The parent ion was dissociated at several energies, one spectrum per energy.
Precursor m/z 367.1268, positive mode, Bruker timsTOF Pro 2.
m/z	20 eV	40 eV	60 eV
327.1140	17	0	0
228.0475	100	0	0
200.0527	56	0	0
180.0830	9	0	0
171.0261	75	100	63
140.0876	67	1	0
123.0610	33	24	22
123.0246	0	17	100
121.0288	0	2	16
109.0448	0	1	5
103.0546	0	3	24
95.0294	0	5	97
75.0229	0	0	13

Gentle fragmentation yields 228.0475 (C10H8F2NO3+) as the main ion, while stronger fragmentation makes 123.0246 (C7H4FO+) the main ion.
Q: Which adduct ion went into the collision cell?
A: [M+H]+
Q: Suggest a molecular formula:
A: C18H17F3N2O3
Q: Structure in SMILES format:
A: O=C(CNC(=O)c1ccccc1OC(F)F)NCCc1ccc(F)cc1
